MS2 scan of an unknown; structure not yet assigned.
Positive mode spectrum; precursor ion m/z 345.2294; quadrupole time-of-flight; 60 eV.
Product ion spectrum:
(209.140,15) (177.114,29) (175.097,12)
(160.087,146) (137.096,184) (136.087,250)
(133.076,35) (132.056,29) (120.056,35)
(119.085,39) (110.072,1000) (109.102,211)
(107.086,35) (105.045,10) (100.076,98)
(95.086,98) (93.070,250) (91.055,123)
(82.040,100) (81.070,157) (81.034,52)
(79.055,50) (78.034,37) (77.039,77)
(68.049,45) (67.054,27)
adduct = [M+H]+
formula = C19H28N4O2
groups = amide, methoxy, pyrrolidine
smiles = COC1CC(c2nc(C3CC3)n[nH]2)N(C(=O)C=C2CCC(C)CC2)C1
